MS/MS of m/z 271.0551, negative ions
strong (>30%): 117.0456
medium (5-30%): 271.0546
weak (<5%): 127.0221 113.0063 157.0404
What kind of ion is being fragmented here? [M-H]-. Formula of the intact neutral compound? C14H12N2O2S. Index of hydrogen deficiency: 10. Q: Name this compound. N-(4-cyanophenyl)-2-[(2-methylfuran-3-yl)sulfanyl]acetamide. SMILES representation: Cc1occc1SCC(=O)Nc1ccc(C#N)cc1. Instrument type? Bruker timsTOF Pro 2. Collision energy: 20 eV. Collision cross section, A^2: 162.5.
